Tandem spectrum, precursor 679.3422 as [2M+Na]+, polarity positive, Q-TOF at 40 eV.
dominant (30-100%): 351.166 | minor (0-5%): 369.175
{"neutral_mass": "328.1762", "formula": "C17H23F3N2O"}
